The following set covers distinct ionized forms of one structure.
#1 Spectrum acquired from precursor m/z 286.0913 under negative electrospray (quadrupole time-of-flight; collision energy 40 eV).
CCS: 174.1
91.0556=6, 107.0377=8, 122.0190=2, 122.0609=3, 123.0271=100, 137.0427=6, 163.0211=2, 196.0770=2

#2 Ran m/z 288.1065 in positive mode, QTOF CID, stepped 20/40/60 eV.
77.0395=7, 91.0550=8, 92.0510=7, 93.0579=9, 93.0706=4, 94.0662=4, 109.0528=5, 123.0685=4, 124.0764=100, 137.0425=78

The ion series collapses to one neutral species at 287.0986 from 286.0913 as [M-H]-; 287.0992 from 288.1065 as [M+H]+.
1. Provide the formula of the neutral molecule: C16H17NO2S
2. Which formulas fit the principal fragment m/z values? from the [M+H]+ precursor, 137.0425 C8H9S+; 124.0764 C7H10NO+; 93.0579 C6H7N+; 91.0550 C7H7+; 77.0395 C6H5+
3. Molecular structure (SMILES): COc1cccc(NC(=O)CSc2ccc(C)cc2)c1
4. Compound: N-(3-methoxyphenyl)-2-[(4-methylphenyl)sulfanyl]acetamide
